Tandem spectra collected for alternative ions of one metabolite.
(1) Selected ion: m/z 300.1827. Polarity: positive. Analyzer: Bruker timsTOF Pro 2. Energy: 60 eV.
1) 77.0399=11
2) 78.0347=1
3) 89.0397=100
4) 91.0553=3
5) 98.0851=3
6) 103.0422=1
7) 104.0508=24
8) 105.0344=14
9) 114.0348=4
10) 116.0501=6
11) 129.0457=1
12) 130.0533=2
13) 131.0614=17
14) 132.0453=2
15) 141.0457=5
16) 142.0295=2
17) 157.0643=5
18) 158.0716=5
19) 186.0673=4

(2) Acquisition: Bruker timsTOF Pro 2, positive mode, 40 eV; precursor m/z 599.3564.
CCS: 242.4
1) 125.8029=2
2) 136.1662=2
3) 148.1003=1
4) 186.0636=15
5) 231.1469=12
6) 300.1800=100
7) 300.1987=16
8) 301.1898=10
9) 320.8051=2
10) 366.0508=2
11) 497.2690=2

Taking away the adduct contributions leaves 299.1754 from 300.1827 as [M+H]+; 299.1746 from 599.3564 as [2M+H]+.
Q: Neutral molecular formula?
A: C16H21N5O
Q: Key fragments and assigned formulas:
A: from the [M+H]+ precursor, 116.0501 C8H6N+, 105.0344 C7H5O+, 104.0508 C7H6N+, 89.0397 C7H5+, 77.0399 C6H5+
Q: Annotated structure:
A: n1cncn1Cc1ccc(C(=O)N2CCN(C)CC2C)cc1
